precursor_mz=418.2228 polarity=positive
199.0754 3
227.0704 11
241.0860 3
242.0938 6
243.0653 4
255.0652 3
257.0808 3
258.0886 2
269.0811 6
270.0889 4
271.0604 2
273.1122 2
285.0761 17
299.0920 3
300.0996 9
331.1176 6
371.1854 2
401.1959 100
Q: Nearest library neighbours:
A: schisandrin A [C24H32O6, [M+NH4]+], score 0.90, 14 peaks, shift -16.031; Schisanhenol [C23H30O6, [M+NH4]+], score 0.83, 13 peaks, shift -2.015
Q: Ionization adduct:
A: [M+NH4]+
Q: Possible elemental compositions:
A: C23H28O6 (+1.0 ppm), C18H35Cl2FN2S (+1.9 ppm), C15H32N2O8S (+2.6 ppm), C24H29FO2S (+4.4 ppm); 53 CHNOPSFCl formulas within 5 ppm
Q: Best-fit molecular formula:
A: C23H28O6
Q: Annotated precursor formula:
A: C23H32NO6+
Q: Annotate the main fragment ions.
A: 401.1959 C23H29O6+, 331.1176 C18H19O6+, 300.0996 C17H16O5+, 285.0761 C16H13O5+, 270.0889 C16H14O4+, 269.0811 C16H13O4+, 257.0808 C15H13O4+, 242.0938 C15H14O3+
Q: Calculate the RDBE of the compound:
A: 10
Q: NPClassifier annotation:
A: Shikimates and Phenylpropanoids / Lignans
Q: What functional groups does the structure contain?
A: methoxy; benzene ring
Q: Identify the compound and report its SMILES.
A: COc1cc2c(c(OC)c1OC)-c1c(cc3c(c1OC)OCO3)CC(C)C(C)C2
Q: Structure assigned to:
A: Schisandrin B
Q: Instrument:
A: Orbitrap ID-X
Q: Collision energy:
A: merged NCE 15/20/60
